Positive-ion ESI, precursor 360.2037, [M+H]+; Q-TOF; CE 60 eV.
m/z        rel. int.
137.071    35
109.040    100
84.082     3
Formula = C18H25N5O3
Fragments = 137.071 C7H9N2O+, 109.040 C5H5N2O+, 84.082 C5H10N+
Diagnostic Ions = 84.082 = tetrahydropyridinium (piperidine type)
Smiles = CCn1nc(C)cc1C(=O)N1CCCCC1c1nnc(C2CCCO2)o1
